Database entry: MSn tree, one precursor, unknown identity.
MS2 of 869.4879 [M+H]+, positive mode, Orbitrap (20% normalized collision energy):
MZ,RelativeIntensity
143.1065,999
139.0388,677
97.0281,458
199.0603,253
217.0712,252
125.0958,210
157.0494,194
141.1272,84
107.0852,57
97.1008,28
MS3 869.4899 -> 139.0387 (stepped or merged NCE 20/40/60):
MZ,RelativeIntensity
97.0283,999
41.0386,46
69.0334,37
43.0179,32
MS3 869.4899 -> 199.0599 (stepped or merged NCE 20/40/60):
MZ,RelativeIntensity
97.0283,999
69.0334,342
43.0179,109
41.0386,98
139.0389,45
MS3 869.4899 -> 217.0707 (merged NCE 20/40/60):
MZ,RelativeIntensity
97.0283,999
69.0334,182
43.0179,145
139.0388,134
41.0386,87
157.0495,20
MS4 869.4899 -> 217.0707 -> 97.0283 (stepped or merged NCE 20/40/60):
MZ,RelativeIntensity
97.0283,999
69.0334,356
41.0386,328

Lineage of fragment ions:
C45H73O16+ -(C38H66O13)-> C7H7O3+
C45H73O16+ -(C36H62O11)-> C9H11O5+
C45H73O16+ -(C36H60O10)-> C9H13O6+ -(C4H8O4)-> C5H5O2+
1. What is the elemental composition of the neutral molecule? C45H72O16
2. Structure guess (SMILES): CC(=O)OC1COC(OC2CCC34CC35CCC3(C)C(C6(C)CCC(C(C)(C)O)O6)C(O)CC3(C)C5CC(OC3OC(CO)C(O)C(O)C3O)C4C2(C)C)C(OC(C)=O)C1O
3. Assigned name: Isoastragaloside I
4. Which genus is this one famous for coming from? Astragalus
